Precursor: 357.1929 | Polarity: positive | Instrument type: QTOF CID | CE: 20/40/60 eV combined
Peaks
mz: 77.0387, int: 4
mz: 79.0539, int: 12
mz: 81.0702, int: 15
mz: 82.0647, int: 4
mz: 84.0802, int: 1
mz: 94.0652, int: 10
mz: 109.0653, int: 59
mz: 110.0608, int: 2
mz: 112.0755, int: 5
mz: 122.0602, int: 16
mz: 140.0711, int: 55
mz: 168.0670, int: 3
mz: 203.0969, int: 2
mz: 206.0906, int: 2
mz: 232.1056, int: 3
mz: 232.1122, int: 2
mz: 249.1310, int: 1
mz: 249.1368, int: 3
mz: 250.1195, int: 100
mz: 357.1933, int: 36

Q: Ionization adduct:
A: [M+H]+
Q: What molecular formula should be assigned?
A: C19H24N4O3
Q: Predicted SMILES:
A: CC1=C(C(=O)N2CC(N3CC(c4nc(C5CC5)no4)CC3=O)C2)CCC1
Q: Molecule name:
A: 4-(3-cyclopropyl-1,2,4-oxadiazol-5-yl)-1-[1-(2-methylcyclopent-1-ene-1-carbonyl)azetidin-3-yl]pyrrolidin-2-one
